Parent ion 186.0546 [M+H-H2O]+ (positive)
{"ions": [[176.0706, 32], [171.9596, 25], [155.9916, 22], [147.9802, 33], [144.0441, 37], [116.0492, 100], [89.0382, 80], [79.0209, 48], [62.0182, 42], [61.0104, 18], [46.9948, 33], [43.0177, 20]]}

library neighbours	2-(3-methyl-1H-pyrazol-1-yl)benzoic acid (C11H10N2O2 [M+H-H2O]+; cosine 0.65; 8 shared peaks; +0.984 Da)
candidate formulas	C9H11F2NS (-0.7 ppm), C11H9NO3 (-1.7 ppm), C6H10ClN5O (+2.5 ppm), C6H9F4NO2 (+4.7 ppm); 5 CHNOPSFCl formulas within 5 ppm
formula	C11H9NO3
smiles	Cc1oc(-c2ccccc2)nc1C(=O)O
instrument	Orbitrap ID-X
collision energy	NCE 15/20/60 merged
